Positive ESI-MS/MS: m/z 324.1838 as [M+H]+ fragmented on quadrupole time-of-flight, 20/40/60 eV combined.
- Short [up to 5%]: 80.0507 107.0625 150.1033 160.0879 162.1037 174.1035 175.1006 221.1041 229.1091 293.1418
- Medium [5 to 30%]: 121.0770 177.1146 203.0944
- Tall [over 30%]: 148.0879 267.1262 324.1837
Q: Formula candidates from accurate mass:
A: C17H26ClN3O (+0.3 ppm), C16H26N3O2P (+0.8 ppm), C12H23F2N5O3 (-1.2 ppm), C15H22FN5O2 (+2.4 ppm), C13H21F4N5 (+9.9 ppm); 22 CHNOPSFCl formulas within 10 ppm
Q: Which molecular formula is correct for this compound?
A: C15H22FN5O2
Q: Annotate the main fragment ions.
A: 267.1262 C12H16FN4O2+, 221.1041 C10H13N4O2+
Q: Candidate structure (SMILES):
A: CN1CCN(c2ncc3c(n2)CCN(C(=O)OCCF)C3)CC1
